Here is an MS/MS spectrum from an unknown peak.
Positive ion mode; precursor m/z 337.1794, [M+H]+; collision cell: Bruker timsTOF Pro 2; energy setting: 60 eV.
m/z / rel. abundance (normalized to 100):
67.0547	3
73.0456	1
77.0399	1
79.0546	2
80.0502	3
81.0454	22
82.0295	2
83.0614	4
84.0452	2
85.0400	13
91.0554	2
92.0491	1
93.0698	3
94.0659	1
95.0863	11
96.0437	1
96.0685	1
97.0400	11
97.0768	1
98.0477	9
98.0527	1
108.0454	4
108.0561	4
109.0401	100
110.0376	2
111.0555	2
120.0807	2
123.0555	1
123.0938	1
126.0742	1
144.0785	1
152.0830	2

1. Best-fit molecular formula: C15H21FN6O2
2. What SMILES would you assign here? Cc1nnc(Cn2nnc(C(=O)NCC3CCC(F)CC3)c2C)o1
